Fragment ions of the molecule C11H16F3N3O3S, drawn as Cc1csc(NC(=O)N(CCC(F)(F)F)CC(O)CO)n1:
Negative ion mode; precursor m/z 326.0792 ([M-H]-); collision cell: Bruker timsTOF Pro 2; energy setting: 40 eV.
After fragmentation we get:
116.0349 10
113.0179 100
110.0420 15
97.9943 5
90.0353 4
79.0302 2
71.0143 11
Ion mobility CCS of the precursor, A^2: 171.0
